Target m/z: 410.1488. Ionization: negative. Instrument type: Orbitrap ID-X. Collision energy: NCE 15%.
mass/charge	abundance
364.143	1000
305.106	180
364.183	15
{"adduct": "[M+HCOO]-", "candidate_formulas": "C18H24ClN3O3 (-0.1 ppm), C9H26ClFN7O3P (-0.4 ppm), C12H27F3N3O2PS (-2.1 ppm); 36 CHNOPSFCl formulas within 5 ppm", "formula": "C18H24ClN3O3", "fragments": "364.143 C18H23ClN3O3-, 305.106 C16H18ClN2O2-", "smiles": "CNC(=O)C1(NC(=O)CC(NC(C)=O)c2ccc(Cl)cc2)CCCC1", "name": "1-[3-(4-chlorophenyl)-3-acetamidopropanamido]-N-methylcyclopentane-1-carboxamide"}
